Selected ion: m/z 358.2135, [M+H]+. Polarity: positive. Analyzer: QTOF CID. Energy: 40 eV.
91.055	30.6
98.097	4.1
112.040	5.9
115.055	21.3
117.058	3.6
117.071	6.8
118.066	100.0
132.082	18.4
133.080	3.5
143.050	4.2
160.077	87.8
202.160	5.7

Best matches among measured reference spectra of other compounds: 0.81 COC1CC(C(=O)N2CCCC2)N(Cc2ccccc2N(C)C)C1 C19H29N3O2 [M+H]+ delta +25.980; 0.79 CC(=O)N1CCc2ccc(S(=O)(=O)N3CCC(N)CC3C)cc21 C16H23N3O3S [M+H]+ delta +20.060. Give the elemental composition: C20H27N3O3. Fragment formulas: 160.077 C10H10NO+; 132.082 C9H10N+; 118.066 C8H8N+; 115.055 C9H7+; 91.055 C7H7+. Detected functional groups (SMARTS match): amide; tertiary amine; benzene ring; piperidine. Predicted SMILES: Cc1cc(OCC(=O)NCc2ccc(CN3CCC(C)CC3)cc2)no1.
